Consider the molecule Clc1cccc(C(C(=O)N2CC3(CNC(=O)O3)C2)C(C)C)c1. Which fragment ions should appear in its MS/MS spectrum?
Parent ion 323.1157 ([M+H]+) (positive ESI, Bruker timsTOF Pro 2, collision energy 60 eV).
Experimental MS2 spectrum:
77.039,0.02[C6H5+] 89.039,0.21[C7H5+] 99.000,0.04
103.055,0.09 118.065,0.04[C8H8N+] 124.008,0.23[C7H5Cl+]
125.016,1.00[C7H6Cl+] 128.050,0.03 139.031,0.04
146.061,0.05[C9H8NO+] 152.003,0.20[C8H5ClO+]
Ion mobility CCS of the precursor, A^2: 180.2
